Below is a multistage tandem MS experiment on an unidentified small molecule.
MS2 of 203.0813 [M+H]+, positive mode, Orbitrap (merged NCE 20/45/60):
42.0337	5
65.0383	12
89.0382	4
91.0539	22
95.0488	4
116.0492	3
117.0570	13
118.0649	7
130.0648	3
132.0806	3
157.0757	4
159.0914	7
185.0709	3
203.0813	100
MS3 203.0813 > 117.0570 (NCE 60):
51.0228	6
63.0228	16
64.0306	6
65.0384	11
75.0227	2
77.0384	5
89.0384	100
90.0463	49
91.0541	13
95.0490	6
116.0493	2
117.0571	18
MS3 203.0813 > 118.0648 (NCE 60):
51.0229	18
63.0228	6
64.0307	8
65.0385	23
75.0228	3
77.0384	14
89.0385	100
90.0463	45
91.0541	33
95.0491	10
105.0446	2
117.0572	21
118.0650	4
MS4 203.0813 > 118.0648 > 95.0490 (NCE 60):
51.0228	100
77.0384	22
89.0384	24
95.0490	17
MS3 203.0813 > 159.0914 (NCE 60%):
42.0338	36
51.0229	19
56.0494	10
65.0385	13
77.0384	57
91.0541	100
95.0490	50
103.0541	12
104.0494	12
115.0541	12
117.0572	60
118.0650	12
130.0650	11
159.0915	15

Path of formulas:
C11H11N2O2+ -(CO2)-> C10H11N2+
FORMULA: C11H10N2O2
SMILES: Cc1ccn(-c2cccc(C(=O)O)c2)n1
